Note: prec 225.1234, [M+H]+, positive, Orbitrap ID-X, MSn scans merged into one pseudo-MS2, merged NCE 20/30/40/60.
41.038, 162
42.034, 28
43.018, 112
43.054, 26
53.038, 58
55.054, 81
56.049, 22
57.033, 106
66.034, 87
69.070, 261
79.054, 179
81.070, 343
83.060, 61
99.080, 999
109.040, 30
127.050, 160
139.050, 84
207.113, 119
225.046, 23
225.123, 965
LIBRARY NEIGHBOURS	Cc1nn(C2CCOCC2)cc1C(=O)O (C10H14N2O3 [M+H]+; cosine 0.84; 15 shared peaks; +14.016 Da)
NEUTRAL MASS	224.1161
CANDIDATE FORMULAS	C11H16N2O3 (+0.1 ppm), C9H18F2N2S (+1.1 ppm), C6H17ClN6O (+4.0 ppm), C8H17FN2O4 (-5.0 ppm)
FORMULA	C11H16N2O3
FRAGMENTS	99.080 C6H11O+, 81.070 C6H9+, 69.070 C5H9+
GROUPS	carboxylic acid; pyrazole
SMILES	Cc1c(C(=O)O)cnn1CC1CCOCC1
